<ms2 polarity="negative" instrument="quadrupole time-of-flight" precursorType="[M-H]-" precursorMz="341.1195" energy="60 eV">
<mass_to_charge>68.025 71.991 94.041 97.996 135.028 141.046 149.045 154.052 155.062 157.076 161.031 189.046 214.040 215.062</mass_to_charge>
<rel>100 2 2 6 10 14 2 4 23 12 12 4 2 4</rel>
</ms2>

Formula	C16H18N6OS
Smiles	Cc1ccccc1-c1cnc(NC(=O)NC(C)Cn2cncn2)s1
